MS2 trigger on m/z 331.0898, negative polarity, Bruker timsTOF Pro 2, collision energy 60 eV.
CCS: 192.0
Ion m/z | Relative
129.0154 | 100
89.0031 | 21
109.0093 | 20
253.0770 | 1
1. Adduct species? [M-H]-
2. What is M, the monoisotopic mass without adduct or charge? 332.0972
3. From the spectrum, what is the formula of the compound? C17H14F2N2O3
4. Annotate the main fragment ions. 129.0154 C6H3F2O-, 109.0093 C6H2FO-, 89.0031 C6HO-
5. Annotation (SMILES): O=C(COc1cc(F)ccc1F)Nc1ccc2c(c1)CCC(=O)N2
6. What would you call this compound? 2-(2,5-difluorophenoxy)-N-(2-oxo-1,2,3,4-tetrahydroquinolin-6-yl)acetamide
